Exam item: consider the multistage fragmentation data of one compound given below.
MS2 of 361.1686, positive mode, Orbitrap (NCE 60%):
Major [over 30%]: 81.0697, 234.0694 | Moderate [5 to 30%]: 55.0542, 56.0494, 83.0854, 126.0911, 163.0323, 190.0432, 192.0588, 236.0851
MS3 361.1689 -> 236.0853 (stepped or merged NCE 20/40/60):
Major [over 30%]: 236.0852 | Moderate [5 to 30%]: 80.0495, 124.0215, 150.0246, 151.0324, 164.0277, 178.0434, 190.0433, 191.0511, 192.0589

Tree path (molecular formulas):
C18H25N4O2S+ -(C7H11NO)-> C11H14N3OS+
Adduct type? [M+H]+. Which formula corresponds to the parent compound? C18H24N4O2S. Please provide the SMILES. NC1CCCC(C(=O)Nc2ccc3nc(N4CCOCC4)sc3c2)C1.
